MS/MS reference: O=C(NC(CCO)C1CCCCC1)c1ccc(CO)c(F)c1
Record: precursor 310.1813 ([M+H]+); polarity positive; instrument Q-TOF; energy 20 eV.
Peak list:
1) 81.071/14 "C6H9+"
2) 95.086/4 "C7H11+"
3) 123.117/16 "C9H15+"
4) 153.035/20 "C8H6FO2+"
5) 170.062/100 "C8H9FNO2+"
6) 264.140/5 "C15H19FNO2+"
7) 292.171/42 "C17H23FNO2+"
8) 310.182/77 "C17H25FNO3+"
Ion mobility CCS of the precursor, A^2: 177.8
